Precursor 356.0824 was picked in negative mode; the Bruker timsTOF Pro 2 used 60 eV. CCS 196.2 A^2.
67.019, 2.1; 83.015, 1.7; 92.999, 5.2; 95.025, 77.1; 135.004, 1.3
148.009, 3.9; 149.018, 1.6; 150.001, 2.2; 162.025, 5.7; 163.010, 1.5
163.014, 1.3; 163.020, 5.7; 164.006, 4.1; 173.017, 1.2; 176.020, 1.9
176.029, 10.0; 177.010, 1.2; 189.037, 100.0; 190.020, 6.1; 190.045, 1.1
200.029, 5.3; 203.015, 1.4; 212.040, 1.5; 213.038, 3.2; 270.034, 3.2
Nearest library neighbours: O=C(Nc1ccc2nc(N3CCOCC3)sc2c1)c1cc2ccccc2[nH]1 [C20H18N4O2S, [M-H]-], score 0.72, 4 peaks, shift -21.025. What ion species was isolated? [M-H]-. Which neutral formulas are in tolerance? C16H15N5O3S (+0.3 ppm), C11H16ClN9OS (+2.7 ppm), C17H8FN9 (+2.8 ppm), C12H14F2N7O2P (-5.0 ppm), C19H17FNO3P (-9.3 ppm); 100 CHNOPSFCl formulas within 10 ppm. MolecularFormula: C16H15N5O3S. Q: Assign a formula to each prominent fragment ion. 200.029 C10H6N3S-, 176.029 C8H6N3S-, 95.025 C4H3N2O-. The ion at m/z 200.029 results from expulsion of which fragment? C6H8N2O3. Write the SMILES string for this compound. O=C(Nc1ccc2nc(N3CCOCC3)sc2c1)c1ccc(=O)[nH]n1.
